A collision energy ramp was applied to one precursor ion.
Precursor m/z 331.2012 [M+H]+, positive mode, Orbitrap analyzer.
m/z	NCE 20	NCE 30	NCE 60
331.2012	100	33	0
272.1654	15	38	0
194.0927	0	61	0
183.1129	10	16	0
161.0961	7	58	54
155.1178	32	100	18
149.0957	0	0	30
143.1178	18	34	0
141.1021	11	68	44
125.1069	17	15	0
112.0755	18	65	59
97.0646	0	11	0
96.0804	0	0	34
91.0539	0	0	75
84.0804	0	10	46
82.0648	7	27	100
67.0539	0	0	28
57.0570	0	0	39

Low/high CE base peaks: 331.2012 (C19H27N2O3+) / 82.0648 (C5H8N+).
Fragments	272.1654 C17H22NO2+; 183.1129 C9H15N2O2+; 161.0961 C11H13O+; 155.1178 C8H15N2O+; 149.0957 C10H13O+; 143.1178 C7H15N2O+; 141.1021 C7H13N2O+; 125.1069 C7H13N2+
Formula	C19H26N2O3
Smiles	CNC(=O)C1CCN(C(=O)COc2ccc3c(c2)CCCC3)CC1
